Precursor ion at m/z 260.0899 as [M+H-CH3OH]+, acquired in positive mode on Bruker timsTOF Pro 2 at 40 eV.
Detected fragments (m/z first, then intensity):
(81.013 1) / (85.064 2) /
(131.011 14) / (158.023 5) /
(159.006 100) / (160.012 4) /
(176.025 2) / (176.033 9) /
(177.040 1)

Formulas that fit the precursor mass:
C8H14FN7O4 (-1.0 ppm), C13H16F3NO3 (+2.1 ppm), C9H18N5O4P (-2.8 ppm), C11H16ClF2N5 (+9.0 ppm), C16H21NS2 (-9.3 ppm); 31 CHNOPSFCl formulas within 10 ppm
Provide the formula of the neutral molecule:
C13H16F3NO3
Name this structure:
2,4,5-trifluoro-N-(4-hydroxy-1-methoxy-2-methylbutan-2-yl)benzamide
Best-matching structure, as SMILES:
COCC(C)(CCO)NC(=O)c1cc(F)c(F)cc1F
